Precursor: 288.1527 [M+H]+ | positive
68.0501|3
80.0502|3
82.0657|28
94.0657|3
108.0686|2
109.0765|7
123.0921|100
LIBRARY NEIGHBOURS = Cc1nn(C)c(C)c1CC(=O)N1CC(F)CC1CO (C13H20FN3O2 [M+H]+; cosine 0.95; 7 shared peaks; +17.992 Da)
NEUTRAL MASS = 287.1445
FORMULA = C13H19F2N3O2
FRAGMENTS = 123.0921 C7H11N2+; 109.0765 C6H9N2+; 82.0657 C5H8N+
SMILES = Cc1nn(C)c(C)c1CC(=O)N1CCC(O)(C(F)F)C1
INSTRUMENT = Bruker timsTOF Pro 2
COLLISION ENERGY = 60 eV
CCS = 169.3
